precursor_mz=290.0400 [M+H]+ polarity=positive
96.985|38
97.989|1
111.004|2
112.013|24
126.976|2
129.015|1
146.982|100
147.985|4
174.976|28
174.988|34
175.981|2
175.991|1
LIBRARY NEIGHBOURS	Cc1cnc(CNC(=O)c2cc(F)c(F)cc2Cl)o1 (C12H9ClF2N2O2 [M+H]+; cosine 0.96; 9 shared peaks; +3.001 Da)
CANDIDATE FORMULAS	C12H10ClF2NO3 (+3.4 ppm), C11H10F2NO4P (+4.1 ppm), C16H7N3OS (+6.0 ppm), C8H11N5O3S2 (+8.3 ppm); 46 CHNOPSFCl formulas within 10 ppm
FORMULA	C12H10ClF2NO3
PRECURSOR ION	C12H11ClF2NO3+
FRAGMENTS	174.976 C7H2ClF2O+; 146.982 C6H2ClF2+; 112.013 C6H2F2+
GROUPS	carboxylic acid, amide, benzene ring, pyrrolidine, aryl fluoride, aryl chloride
SMILES	O=C(O)C1CCCN1C(=O)c1cc(F)c(F)cc1Cl
INSTRUMENT	Bruker timsTOF Pro 2
COLLISION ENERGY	60 eV
CCS	155.6
